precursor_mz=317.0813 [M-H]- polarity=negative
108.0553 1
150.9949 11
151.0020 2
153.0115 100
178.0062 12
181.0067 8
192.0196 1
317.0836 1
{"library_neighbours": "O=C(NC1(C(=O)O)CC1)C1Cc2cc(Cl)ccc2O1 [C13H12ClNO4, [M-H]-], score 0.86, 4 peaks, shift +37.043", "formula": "C15H15ClN4O2", "rdbe": "10", "smiles": "C1CCc2nnc(CNC(=O)C3Cc4cc(Cl)ccc4O3)n21", "instrument": "Bruker timsTOF Pro 2", "collision_energy": "40 eV", "ccs": "168.9"}
